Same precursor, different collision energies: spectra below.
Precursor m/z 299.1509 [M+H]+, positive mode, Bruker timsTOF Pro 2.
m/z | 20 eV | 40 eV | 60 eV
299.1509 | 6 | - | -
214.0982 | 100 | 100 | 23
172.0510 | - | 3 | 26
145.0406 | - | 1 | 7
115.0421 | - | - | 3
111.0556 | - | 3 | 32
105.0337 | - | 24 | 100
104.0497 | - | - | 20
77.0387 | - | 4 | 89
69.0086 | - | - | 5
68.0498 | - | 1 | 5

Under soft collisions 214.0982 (C12H12N3O+) leads; under hard collisions 105.0337 (C7H5O+) leads.
fragments: 214.0982 C12H12N3O+; 172.0510 C9H6N3O+; 111.0556 C5H7N2O+; 105.0337 C7H5O+; 104.0497 C7H6N+; 77.0387 C6H5+
formula: C16H18N4O2
smiles: N1(c2noc(-c3ccccc3)n2)CCCC1C(=O)NC1CC1
